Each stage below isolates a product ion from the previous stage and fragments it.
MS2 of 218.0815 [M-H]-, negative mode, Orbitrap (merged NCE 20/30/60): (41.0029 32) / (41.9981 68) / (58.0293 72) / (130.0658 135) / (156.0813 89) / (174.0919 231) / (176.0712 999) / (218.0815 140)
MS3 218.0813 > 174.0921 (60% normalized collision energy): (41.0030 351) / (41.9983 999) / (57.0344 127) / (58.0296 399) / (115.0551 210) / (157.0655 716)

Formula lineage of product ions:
C12H12NO3- -(CO2)-> C11H12NO-
Q: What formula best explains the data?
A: C12H13NO3
Q: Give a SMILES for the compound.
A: CC(=O)N1Cc2ccccc2CC1C(=O)O
